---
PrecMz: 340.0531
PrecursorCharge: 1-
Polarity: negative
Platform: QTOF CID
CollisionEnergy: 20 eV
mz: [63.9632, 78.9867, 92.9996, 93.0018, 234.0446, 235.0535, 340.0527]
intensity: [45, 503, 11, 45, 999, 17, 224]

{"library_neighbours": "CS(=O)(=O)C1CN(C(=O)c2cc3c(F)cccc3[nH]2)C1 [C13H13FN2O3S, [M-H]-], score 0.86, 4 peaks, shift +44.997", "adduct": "[M-H]-", "formula": "C14H16ClN3O3S", "precursor_ion": "C14H15ClN3O3S-", "fragments": "234.0446 C11H9ClN3O-, 93.0018 C2H5O2S-, 78.9867 CH3O2S-", "rdbe": "8", "name": "1-(4-chlorophenyl)-N-(2-methanesulfonylethyl)-3-methyl-1H-pyrazole-4-carboxamide", "smiles": "c1cc(-n2cc(C(=O)NCCS(C)(=O)=O)c(C)n2)ccc1Cl"}
